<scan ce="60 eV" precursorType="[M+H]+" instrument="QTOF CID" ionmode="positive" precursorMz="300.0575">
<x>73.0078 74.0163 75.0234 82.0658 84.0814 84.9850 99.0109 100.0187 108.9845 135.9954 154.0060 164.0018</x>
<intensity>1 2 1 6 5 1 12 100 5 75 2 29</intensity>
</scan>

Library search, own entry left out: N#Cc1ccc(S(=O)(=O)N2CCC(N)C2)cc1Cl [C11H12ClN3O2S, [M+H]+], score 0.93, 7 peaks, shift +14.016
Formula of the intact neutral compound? C12H14ClN3O2S
Main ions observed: 135.9954 C7H3ClN+; 108.9845 C6H2Cl+; 100.0187 C7H2N+; 99.0109 C7HN+; 84.0814 C5H10N+; 82.0658 C5H8N+
Write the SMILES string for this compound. N#Cc1ccc(S(=O)(=O)N2CCCC2CN)cc1Cl
